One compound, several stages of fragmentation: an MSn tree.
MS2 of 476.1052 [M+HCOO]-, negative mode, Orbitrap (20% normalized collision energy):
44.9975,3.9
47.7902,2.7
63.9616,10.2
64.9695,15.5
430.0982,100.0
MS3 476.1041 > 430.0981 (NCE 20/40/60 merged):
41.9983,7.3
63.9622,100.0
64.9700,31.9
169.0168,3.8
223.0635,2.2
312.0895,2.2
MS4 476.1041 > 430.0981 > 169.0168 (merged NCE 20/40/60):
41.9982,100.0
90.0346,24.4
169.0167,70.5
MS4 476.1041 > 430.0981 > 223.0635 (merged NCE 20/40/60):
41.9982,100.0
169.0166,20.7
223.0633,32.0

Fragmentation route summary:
C22H23ClN3O5S- -(CH2O2)-> C21H21ClN3O3S- -(C14H15NO2S)-> C7H6ClN2O-
C22H23ClN3O5S- -(CH2O2)-> C21H21ClN3O3S- -(C10H9NO2S)-> C11H12ClN2O-
FORMULA: C21H22ClN3O3S
SMILES: C1CCN(c2cc(C(=O)NCCc3c[nH]c4ccccc34)ccc2Cl)S(=O)(=O)C1
